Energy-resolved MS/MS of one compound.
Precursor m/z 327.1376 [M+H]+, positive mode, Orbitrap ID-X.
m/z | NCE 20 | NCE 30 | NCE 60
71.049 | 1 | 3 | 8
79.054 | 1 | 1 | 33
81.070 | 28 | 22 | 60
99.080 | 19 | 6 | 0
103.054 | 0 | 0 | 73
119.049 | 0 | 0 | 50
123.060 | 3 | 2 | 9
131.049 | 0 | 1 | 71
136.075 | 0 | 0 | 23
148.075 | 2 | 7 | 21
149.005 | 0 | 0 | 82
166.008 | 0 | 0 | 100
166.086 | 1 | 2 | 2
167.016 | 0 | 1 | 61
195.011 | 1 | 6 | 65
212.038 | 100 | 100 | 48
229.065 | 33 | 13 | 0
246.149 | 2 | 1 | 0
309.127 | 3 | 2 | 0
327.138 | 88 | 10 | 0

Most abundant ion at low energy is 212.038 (C9H10NO3S+); at high energy it is 166.008 (C8H6O2S+).
fragments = 229.065 C9H13N2O3S+, 212.038 C9H10NO3S+, 195.011 C9H7O3S+, 167.016 C8H7O2S+, 166.008 C8H6O2S+, 149.005 C8H5OS+, 148.075 C9H10NO+, 131.049 C9H7O+
formula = C15H22N2O4S
smiles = N(C(=O)c1cc(C)c(C)c(S(N)(=O)=O)c1)C1CCCOCC1
